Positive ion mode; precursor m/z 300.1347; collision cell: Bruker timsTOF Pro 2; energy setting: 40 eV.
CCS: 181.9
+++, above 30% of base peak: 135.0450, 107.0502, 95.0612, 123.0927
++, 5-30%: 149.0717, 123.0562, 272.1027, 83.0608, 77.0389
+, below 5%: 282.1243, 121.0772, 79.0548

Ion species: [M+H]+
Possible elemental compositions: C16H17N3O3 (+1.4 ppm), C10H23Cl2N5O (-1.8 ppm), C11H18ClN7O (+4.3 ppm); 32 CHNOPSFCl formulas within 10 ppm
Assigned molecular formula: C16H17N3O3
Give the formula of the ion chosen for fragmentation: C16H18N3O3+
Major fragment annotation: 149.0717 C8H9N2O+; 135.0450 C8H7O2+; 123.0927 C7H11N2+; 107.0502 C7H7O+; 95.0612 C5H7N2+
What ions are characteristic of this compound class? 77.0389 = phenyl
Deduced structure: Cn1nc(C2CC2)cc1C(=O)NCc1ccc(C(=O)O)cc1
